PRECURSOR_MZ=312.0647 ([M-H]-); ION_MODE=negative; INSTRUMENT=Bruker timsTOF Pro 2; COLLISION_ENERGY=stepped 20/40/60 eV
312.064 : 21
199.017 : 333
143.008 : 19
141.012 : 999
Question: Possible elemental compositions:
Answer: C14H16ClNO5 (+0.9 ppm), C15H20ClNS2 (-1.9 ppm), C8H17ClN5O4P (+4.2 ppm); 61 CHNOPSFCl formulas within 10 ppm
Question: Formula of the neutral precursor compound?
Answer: C14H16ClNO5
Question: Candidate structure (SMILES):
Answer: c1(Cl)cccc(OCC(=O)N2CCOCC2C(=O)O)c1C
